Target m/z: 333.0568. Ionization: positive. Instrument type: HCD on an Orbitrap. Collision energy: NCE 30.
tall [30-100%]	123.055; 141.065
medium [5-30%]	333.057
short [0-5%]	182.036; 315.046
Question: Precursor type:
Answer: [M+H]+
Question: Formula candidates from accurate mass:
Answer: C15H13ClN4OS (-1.0 ppm), C10H7F3N6O4 (+4.3 ppm), C7H12Cl2F2N8O (+4.8 ppm); 51 CHNOPSFCl formulas within 5 ppm
Question: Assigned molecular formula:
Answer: C15H13ClN4OS
Question: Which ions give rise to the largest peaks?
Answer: 315.046 C15H12ClN4S+; 123.055 C6H7N2O+
Question: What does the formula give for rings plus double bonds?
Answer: 11
Question: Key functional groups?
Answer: amide; benzene ring; pyrazole; thiazole; aryl chloride
Question: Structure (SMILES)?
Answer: Cc1cn(C)nc1C(=O)Nc1nc(-c2ccc(Cl)cc2)cs1
